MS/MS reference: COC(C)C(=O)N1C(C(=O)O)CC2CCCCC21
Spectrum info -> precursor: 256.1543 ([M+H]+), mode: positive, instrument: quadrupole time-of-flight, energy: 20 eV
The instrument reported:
(74.0243, 0.02); (104.0705, 0.04); (124.1125, 0.36); (170.1183, 1.00); (178.1239, 0.02); (182.1545, 0.04); (196.1338, 0.22); (210.1494, 0.31); (224.1278, 0.03); (256.1552, 0.39)
Collision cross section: 154.3
